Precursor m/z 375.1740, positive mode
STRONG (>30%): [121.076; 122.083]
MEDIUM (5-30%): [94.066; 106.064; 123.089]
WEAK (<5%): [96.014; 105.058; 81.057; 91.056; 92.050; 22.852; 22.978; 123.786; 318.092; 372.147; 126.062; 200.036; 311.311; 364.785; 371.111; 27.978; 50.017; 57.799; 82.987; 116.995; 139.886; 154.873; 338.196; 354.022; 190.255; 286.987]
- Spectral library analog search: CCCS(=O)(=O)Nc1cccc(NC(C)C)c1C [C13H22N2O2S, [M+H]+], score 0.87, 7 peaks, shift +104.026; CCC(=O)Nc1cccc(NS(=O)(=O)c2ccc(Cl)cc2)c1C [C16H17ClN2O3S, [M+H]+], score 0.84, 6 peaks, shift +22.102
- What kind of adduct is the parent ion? [M+H]+
- Suggest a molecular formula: C20H26N2O3S
- Moieties: amide, aniline nitrogen, sulfonamide, benzene ring
- Report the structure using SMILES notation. CCCC(=O)Nc1cccc(NS(=O)(=O)c2ccc(CCC)cc2)c1C
- Instrument: Bruker timsTOF Pro 2
- Collision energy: 60 eV
- Collision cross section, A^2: 201.8
